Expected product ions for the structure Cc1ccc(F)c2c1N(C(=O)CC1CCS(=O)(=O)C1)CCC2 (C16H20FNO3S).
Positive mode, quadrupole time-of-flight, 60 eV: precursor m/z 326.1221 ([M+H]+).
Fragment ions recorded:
133.032 28
138.072 50
148.057 31
149.066 29
162.072 52
163.079 27
164.051 23
164.087 61
165.095 39
174.072 29
176.088 96
188.088 100
191.074 35
202.103 33
204.119 22
232.113 38
Ion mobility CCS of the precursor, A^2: 170.8
